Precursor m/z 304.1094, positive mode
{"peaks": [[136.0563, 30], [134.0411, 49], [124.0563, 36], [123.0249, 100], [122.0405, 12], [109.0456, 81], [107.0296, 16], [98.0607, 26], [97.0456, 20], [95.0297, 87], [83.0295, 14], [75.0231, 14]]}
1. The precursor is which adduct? [M+H]+
2. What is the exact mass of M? 303.1019
3. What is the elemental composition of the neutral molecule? C15H14FN3O3
4. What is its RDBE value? 10
5. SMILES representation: NC(=O)C1CCC1C(=O)Nc1cc(-c2ccc(F)cc2)on1
6. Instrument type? Bruker timsTOF Pro 2
7. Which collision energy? 60 eV
8. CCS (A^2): 168.5
